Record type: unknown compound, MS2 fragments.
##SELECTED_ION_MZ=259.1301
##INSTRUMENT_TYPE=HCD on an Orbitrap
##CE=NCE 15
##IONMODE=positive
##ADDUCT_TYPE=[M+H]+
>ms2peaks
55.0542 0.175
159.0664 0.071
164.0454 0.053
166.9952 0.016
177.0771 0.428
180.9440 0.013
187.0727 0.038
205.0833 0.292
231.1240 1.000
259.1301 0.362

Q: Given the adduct [M+H]+, what is the neutral mass? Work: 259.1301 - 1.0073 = 258.1228 Da.
8 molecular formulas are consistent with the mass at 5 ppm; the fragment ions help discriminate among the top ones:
C12H14N6O -0.3 ppm, 96%
C14H17F3O -1.3 ppm, 24%
C12H22N2S2 +1.5 ppm, 70%
Flag: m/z 187.0727 has no C12H22N2S2-derived formula; C12H14N6O gives C8H7N6+.
Preferred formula C12H14N6O -- -0.3 ppm, RDBE 9, strongest fragment support.
Identify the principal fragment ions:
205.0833 C8H9N6O+, loss of C4H6
187.0727 C8H7N6+, loss of C4H8O
55.0542 C4H7+, loss of C8H8N6O
Fragment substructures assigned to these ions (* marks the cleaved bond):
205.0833 *N(C)C(=O)c1ccc(-c2nn[nH]n2)cn1
55.0542 *C1CCC1
These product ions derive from CN(C(=O)c1ccc(-c2nn[nH]n2)cn1)C1CCC1, molecular formula C12H14N6O.
